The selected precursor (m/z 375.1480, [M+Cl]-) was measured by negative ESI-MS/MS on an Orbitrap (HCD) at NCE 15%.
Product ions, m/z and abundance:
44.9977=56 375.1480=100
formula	C20H24N2O3
smiles	CC(C)Oc1ccccc1CNC(=O)NC1c2ccccc2CC1O
